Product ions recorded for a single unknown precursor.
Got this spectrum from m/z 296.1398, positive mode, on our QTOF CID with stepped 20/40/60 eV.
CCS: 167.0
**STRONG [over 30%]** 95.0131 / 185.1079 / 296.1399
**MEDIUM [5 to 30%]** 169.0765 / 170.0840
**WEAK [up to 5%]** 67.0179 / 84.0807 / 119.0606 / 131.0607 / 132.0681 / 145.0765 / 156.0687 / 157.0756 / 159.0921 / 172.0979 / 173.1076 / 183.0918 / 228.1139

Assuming [M+H]+, what neutral mass results? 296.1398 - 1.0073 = 295.1325 Da.
Formula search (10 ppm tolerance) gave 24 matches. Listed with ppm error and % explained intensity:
C8H19FN7O2P +1.1 ppm, 96%
C17H17N3O2 +1.5 ppm, 97%
C14H18FN3O3 -2.4 ppm, 89%
C14H21N3O2S -9.9 ppm, 89%
Going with C17H17N3O2 here - most fragments fit it, +1.5 ppm off, RDBE 11.
Fragment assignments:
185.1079 C12H13N2+, loss of C5H5NO2
170.0840 C11H10N2+, loss of C6H8NO2
169.0765 C11H9N2+, loss of C6H9NO2
159.0921 C10H11N2+, loss of C7H7NO2
95.0131 C5H3O2+, loss of C12H15N3
Fragments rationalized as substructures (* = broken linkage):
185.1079 *CCCC(C*)c1nc2ccccc2[nH]1
95.0131 *C(=O)c1ccoc1
Pretty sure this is O=C(c1ccoc1)N1CCCC(c2nc3ccccc3[nH]2)C1 - formula checks out as C17H17N3O2.
